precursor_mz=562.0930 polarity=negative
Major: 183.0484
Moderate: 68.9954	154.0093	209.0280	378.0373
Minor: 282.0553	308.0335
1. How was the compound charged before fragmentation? [M-H]-
2. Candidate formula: C25H20F7NO4S
3. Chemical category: Benzenoids > Benzene and substituted derivatives > Biphenyls and derivatives
4. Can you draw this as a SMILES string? CCS(=O)(=O)c1ccc(CC(=O)Nc2ccc(-c3ccc(C(O)(C(F)(F)F)C(F)(F)F)cc3F)cc2)cc1
5. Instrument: Orbitrap ID-X
6. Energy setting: NCE 30
